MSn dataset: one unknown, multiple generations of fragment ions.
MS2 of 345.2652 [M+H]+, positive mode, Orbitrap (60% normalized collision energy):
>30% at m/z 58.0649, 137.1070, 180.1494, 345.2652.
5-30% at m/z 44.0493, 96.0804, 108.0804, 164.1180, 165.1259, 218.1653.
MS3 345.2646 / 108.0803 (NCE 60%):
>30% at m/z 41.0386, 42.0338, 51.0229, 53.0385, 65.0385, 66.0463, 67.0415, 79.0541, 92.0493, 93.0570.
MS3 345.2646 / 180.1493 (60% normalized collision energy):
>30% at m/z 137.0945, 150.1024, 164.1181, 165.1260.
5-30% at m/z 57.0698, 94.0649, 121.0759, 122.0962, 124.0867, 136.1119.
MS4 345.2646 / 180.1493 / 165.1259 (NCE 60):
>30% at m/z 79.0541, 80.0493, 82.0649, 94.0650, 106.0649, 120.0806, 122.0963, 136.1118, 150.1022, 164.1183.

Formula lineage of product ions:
C20H33N4O+, minus C13H23N3O gives C7H10N+
C20H33N4O+, minus C10H15NO gives C10H18N3+, minus CH3 gives C9H15N3+
Neutral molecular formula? C20H32N4O. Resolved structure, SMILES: CC(C)(C)c1ccc(N2CC3CN(CC4CCCOC4)CC3C2)nn1.
